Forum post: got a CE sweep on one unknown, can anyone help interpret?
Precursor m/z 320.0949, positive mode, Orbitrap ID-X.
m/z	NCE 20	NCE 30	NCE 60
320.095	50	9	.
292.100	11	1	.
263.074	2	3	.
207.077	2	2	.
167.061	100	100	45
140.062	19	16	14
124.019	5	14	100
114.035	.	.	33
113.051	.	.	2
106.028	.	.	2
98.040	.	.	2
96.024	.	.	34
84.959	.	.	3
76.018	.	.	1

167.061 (C8H8FN2O+) dominates at low energy and 124.019 (C6H3FNO+) at high energy.
1. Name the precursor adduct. [M+H]+
2. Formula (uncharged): C14H11F2N5O2
3. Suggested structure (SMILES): O=C(c1cncc(F)c1)N1CCN(c2ncc(F)cn2)C(=O)C1
